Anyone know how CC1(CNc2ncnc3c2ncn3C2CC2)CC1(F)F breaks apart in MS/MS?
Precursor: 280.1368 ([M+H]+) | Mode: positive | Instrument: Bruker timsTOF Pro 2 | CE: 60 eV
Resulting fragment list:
174.078 (100); 148.062 (25); 136.062 (56); 132.056 (23); 119.036 (56); 105.045 (51);
80.050 (24); 77.020 (66)
